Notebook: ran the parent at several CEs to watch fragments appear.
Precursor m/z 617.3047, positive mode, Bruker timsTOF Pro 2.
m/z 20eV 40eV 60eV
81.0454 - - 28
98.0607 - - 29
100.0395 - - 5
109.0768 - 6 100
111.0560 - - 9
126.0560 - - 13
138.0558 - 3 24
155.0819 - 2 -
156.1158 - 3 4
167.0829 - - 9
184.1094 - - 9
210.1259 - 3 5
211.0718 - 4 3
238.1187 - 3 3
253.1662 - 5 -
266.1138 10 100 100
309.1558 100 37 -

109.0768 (C6H9N2+) becomes the base peak at high energy, while 309.1558 (C14H21N4O4+) holds that role at low energy.
{"adduct": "[2M+H]+", "fragments": "309.1558 C14H21N4O4+; 266.1138 C12H16N3O4+; 138.0558 C7H8NO2+; 126.0560 C6H8NO2+; 109.0768 C6H9N2+; 98.0607 C5H8NO+; 81.0454 C4H5N2+", "formula": "C14H20N4O4", "smiles": "C1C(OCc2nc(CC)no2)CN1C(=O)C1CC(=O)N(C)C1"}
